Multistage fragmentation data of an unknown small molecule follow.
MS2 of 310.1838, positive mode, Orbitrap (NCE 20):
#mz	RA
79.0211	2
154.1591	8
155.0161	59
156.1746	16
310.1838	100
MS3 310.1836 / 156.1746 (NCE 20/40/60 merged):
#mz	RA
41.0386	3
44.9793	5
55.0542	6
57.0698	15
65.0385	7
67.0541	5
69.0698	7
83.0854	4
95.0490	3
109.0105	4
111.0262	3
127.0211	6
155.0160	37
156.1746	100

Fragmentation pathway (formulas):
C17H28NO2S+, minus C7H6O2S gives C10H22N+
Adduct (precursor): [M+H]+. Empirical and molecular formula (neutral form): C17H27NO2S. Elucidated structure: Cc1sc(C(=O)O)cc1CN1CCCC(C(C)(C)C)CC1.
